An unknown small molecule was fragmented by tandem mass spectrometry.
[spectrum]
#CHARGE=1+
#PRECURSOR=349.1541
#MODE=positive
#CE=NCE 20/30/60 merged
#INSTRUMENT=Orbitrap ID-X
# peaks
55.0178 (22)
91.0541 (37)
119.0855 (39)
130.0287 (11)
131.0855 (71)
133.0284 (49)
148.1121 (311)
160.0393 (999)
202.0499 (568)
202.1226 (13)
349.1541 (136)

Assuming [M+H]+, what neutral mass results? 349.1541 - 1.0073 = 348.1468 Da.
Only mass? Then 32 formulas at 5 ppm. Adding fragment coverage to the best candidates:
C15H21N6O2P +1.3 ppm, 73%
C21H20N2O3 -1.6 ppm, 100%
C14H17FN8O2 +2.8 ppm, 73%
C18H21FN2O4 -4.9 ppm, 100%
Fragment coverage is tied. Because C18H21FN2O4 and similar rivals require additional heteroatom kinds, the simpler C21H20N2O3 is chosen (-1.6 ppm; RDBE 13).
Candidate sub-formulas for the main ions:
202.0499 C11H8NO3+, loss of C10H13N
160.0393 C9H6NO2+, loss of C12H15NO
148.1121 C10H14N+, loss of C11H7NO3
133.0284 C8H5O2+, loss of C13H16N2O
131.0855 C10H11+, loss of C11H10N2O3
Each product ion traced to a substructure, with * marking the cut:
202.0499 *C(=O)CCN1C(=O)c2ccccc2C1=O
160.0393 *CN1C(=O)c2ccccc2C1=O
148.1121 *N1Cc2ccccc2C(C)C1
133.0284 *C(=O)c1ccccc1C(*)=O
Conclusion: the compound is CC1CN(C(=O)CCN2C(=O)c3ccccc3C2=O)Cc2ccccc21, formula C21H20N2O3.
